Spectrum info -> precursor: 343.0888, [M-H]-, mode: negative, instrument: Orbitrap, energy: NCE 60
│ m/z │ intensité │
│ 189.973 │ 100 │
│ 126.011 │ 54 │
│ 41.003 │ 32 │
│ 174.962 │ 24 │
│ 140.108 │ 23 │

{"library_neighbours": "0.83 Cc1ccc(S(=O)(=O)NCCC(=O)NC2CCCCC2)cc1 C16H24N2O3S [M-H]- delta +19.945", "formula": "C15H21ClN2O3S", "groups": "amide; sulfonamide; benzene ring; piperidine; aryl chloride", "smiles": "CC1CCN(C(=O)CCNS(=O)(=O)c2ccc(Cl)cc2)CC1"}
